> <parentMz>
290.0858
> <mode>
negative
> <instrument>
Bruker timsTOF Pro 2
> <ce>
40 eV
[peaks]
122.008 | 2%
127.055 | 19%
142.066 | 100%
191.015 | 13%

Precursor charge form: [M-H]-. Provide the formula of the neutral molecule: C15H17NO3S. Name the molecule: N-[(oxolan-2-yl)methyl]naphthalene-2-sulfonamide. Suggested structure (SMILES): O=S(=O)(NCC1CCCO1)c1ccc2ccccc2c1.
